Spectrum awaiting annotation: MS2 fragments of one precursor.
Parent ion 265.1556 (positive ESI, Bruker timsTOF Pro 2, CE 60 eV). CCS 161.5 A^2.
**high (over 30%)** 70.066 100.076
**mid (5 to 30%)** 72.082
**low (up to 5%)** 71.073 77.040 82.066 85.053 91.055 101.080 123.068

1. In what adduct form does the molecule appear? [M+H]+
2. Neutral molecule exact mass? 264.1474
3. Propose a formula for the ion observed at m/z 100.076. C5H10NO+
4. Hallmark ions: 100.076 = methylene-morpholinium
5. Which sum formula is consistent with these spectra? C14H20N2O3
6. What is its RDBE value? 6
7. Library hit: N-(3-hydroxy-2,4-dimethylphenyl)-4-methylmorpholine-3-carboxamide
8. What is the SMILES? Cc1ccc(NC(=O)C2COCCN2C)c(C)c1O
